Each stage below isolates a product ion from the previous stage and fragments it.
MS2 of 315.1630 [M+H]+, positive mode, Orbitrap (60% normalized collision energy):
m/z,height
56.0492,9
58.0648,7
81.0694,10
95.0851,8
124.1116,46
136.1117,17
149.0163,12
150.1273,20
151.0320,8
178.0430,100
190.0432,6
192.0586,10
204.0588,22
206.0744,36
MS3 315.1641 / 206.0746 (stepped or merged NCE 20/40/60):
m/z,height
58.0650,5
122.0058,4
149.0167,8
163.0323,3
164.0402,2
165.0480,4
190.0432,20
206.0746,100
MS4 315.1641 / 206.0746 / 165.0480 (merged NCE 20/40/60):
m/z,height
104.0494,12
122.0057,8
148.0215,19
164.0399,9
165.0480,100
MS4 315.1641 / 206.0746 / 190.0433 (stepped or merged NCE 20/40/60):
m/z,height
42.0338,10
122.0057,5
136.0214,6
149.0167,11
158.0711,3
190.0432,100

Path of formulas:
C17H23N4S+, minus C7H11N gives C10H12N3S+, minus C2H3N gives C8H9N2S+
C17H23N4S+, minus C7H11N gives C10H12N3S+, minus CH4 gives C9H8N3S+
{"formula": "C17H22N4S", "smiles": "Cc1csc2c(N3CC(N4CC5CCCC5C4)C3)ncnc12"}
